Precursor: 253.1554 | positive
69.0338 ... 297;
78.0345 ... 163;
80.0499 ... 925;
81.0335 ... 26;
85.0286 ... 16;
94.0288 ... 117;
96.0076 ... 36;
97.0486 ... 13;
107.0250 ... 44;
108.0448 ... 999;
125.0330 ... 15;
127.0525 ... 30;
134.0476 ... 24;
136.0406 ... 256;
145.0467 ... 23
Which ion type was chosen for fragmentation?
[M+H]+
Molecular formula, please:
C13H20N2O3
Annotated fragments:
136.0406 C7H6NO2+, 108.0448 C6H6NO+, 80.0499 C5H6N+
Predicted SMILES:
CC(C)(C)C(CO)NC(=O)c1ncoc1C1CC1
MS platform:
Bruker timsTOF Pro 2
Energy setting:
60 eV
Collision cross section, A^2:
159.3
